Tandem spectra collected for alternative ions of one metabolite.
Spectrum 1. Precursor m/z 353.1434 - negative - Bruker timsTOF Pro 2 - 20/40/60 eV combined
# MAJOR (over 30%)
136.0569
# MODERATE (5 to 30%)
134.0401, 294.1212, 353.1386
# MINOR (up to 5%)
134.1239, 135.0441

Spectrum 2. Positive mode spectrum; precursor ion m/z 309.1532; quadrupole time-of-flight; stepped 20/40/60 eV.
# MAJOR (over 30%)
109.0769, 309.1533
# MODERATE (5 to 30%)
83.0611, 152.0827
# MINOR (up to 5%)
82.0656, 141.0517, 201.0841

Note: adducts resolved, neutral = 308.1452 from 353.1434 as [M+HCOO]-, 308.1459 from 309.1532 as [M+H]+.
{"formula": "C15H18F2N4O", "fragments": "from the [M+H]+ precursor, 201.0841 C9H11F2N2O+; 152.0827 C7H10N3O+; 141.0517 C8H7F2+; 83.0611 C4H7N2+", "smiles": "CC(NC(=O)NCCc1ccc(F)cc1F)c1cnn(C)c1"}
